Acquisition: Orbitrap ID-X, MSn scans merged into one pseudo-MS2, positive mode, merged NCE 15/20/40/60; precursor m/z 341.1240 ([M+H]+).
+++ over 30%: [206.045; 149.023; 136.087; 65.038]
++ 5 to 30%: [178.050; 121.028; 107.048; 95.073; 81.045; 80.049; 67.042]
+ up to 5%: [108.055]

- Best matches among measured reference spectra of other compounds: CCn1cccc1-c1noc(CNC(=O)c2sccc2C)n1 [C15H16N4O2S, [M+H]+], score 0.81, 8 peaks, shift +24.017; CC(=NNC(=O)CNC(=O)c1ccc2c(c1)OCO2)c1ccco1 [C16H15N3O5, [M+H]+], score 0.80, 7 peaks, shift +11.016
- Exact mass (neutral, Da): 340.1172
- Formula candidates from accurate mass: C15H18F2N4OS (-0.6 ppm), C17H16N4O4 (-1.3 ppm), C10H13F5N8 (-4.7 ppm); 37 CHNOPSFCl formulas within 5 ppm
- Which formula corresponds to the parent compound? C17H16N4O4
- DBE: 12
- Substructures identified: amide; benzene ring
- Structure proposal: CCn1cccc1-c1noc(CNC(=O)c2ccc3c(c2)OCO3)n1
